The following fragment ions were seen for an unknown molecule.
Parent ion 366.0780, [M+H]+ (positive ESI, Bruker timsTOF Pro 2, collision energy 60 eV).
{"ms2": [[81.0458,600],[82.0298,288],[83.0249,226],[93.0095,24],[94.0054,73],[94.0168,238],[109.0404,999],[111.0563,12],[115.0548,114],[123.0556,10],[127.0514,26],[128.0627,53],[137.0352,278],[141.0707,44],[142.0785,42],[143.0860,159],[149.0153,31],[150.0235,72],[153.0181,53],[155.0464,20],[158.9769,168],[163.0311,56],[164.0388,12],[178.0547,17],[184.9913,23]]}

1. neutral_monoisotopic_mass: 365.0698
2. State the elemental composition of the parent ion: C17H18Cl2N3O2+
3. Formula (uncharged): C17H17Cl2N3O2
4. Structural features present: amide; methoxy; benzene ring; piperidine; aryl chloride
5. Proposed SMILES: COc1ccc(C(=O)N2CCC(c3c(Cl)cccc3Cl)CC2)nn1
